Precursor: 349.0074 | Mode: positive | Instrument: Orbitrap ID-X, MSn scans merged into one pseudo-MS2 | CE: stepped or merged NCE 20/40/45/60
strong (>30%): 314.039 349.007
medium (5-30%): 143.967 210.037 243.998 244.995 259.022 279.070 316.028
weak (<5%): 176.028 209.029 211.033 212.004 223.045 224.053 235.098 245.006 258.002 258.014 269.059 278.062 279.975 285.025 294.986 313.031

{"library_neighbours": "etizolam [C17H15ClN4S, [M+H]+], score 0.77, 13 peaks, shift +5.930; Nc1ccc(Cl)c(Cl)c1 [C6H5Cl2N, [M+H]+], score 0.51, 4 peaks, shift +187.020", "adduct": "[M+H]+", "candidate_formulas": "C15H10Cl2N4S (-0.6 ppm), C11H5FN8OS2 (-3.0 ppm), C8H13Cl2F3O7 (+3.1 ppm); 71 CHNOPSFCl formulas within 5 ppm", "formula": "C15H10Cl2N4S", "neutral_losses": "Cl (a chlorine radical) to 314.039", "smiles": "s1c(Cl)cc2c1-n1c(C)nnc1CN=C2c1ccccc1Cl"}
